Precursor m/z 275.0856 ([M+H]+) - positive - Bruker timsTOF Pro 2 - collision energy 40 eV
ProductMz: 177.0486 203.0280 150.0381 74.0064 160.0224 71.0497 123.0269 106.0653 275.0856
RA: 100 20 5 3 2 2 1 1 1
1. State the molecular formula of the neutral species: C14H14N2O2S
2. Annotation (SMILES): O=C(Nc1cc(-c2ccccc2)ns1)C1CCCO1
